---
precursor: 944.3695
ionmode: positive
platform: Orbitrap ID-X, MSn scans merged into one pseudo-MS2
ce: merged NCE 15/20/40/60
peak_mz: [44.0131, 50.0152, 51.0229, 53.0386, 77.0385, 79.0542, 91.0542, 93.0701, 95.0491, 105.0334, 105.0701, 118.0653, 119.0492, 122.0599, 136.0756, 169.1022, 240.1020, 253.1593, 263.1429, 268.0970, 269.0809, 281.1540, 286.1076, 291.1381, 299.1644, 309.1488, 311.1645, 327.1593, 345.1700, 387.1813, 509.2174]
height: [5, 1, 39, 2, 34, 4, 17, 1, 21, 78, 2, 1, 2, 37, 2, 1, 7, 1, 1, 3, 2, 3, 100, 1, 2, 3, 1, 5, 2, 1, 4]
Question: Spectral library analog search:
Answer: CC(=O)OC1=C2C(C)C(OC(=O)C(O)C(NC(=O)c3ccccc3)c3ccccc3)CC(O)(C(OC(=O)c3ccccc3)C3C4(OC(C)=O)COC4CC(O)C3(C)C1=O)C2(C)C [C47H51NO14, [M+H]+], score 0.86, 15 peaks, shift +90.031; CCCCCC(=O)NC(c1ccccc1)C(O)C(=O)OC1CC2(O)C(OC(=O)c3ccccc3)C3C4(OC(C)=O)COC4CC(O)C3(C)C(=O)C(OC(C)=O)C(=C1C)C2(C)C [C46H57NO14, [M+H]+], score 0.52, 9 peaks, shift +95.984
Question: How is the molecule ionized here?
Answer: [M+H]+
Question: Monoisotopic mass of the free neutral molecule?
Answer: 943.3626
Question: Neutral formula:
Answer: C50H57NO17
Question: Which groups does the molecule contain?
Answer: ester; amide; ketone; alcohol; glycoside; benzene ring
Question: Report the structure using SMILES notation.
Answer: CC(=O)OC12COC1CC(OC1OCC(O)C(O)C1O)C1(C)C(=O)C(O)C3=C(C)C(OC(=O)C(O)C(NC(=O)c4ccccc4)c4ccccc4)CC(O)(C(OC(=O)c4ccccc4)C21)C3(C)C
Question: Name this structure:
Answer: 10-Deacetyl-7-xylosyl Paclitaxel
Question: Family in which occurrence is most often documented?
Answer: Taxaceae
